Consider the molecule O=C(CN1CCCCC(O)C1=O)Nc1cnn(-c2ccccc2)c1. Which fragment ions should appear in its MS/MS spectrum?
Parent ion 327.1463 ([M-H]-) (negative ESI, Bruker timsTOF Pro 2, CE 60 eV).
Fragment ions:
M/Z,Height,assignment
84.046,12,C4H6NO-
92.050,12,C6H6N-
98.061,15,C5H8NO-
100.078,31,C5H10NO-
102.035,28,C7H4N-
116.049,68,C8H6N-
129.044,21,
130.053,53,C5H8NO3-
131.060,88,C8H7N2-
141.046,68,C9H5N2-
143.063,8,C9H7N2-
148.056,5,
157.040,36,
184.052,100,C10H6N3O-
186.065,6,
CCS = 184.0
